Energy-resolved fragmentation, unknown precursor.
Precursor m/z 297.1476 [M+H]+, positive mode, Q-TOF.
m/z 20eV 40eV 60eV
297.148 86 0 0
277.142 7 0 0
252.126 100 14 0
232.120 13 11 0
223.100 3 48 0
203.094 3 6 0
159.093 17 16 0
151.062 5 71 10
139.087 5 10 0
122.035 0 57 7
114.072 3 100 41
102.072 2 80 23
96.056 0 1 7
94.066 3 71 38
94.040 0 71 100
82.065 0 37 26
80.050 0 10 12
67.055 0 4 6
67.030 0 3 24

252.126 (C11H15FN5O+) dominates at low energy and 94.040 (C4H4N3+) at high energy.
FORMULA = C12H17FN6O2
SMILES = NC(=O)CN1CC(F)CC1CNC(=O)c1nccnc1N
